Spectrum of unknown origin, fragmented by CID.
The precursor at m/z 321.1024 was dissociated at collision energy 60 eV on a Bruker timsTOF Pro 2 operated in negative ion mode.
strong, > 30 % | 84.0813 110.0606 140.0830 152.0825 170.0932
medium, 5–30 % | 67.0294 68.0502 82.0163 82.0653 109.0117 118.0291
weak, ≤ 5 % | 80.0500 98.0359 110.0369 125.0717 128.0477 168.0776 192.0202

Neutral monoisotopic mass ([M-H]-): 321.1024 + 1.0073 = 322.1097 Da
Accurate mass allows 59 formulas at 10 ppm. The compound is C14H18N4O3S (-0.9 ppm, 8 rings plus double bonds).
The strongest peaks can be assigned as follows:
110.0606 C6H8NO-, loss of C8H9N3O2S
84.0813 C5H10N-, loss of C9H7N3O3S
82.0653 C5H8N-, loss of C9H9N3O3S
82.0163 C3H2N2O-, loss of C11H15N2O2S
68.0502 C4H6N-, loss of C10H11N3O3S
Portions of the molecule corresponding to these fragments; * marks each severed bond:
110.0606 *CCN(C(*)=O)C(C)C
84.0813 *CCN(*)C(C)C
82.0653 *CCN(*)C(C)C
68.0502 *CN(*)C(C)C
Answer: C14H18N4O3S, CC(C)N(CCO)C(=O)Nc1nnc(C=Cc2ccco2)s1
